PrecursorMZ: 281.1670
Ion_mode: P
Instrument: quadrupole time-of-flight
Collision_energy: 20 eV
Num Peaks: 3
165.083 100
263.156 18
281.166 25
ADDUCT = [M+H]+
FORMULA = C15H21FN2O2
PRECURSOR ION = C15H22FN2O2+
FRAGMENTS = 263.156 C15H20FN2O+, 165.083 C9H10FN2+
NEUTRAL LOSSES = H2O (water) to 263.156
SMILES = C1COCC(C2CCCN2c2ccc(F)cn2)C1(C)O
